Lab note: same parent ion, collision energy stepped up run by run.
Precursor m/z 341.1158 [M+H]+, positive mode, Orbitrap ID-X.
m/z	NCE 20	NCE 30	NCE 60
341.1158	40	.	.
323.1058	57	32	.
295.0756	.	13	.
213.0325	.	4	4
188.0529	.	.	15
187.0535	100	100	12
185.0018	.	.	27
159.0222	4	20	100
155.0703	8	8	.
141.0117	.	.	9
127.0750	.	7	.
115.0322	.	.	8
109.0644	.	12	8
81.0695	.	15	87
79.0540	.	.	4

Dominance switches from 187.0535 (C7H11N2O2S+) to 159.0222 (C5H7N2O2S+) across the collision energy range.
MS2 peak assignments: 323.1058 C15H19N2O4S+, 295.0756 C13H15N2O4S+, 187.0535 C7H11N2O2S+, 185.0018 C6H5N2O3S+, 159.0222 C5H7N2O2S+, 109.0644 C7H9O+, 81.0695 C6H9+
Which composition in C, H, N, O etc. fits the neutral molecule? C15H20N2O5S
Which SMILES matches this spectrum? CCOC(=O)c1sc(NC(=O)C2CCCCC2C(=O)O)nc1C
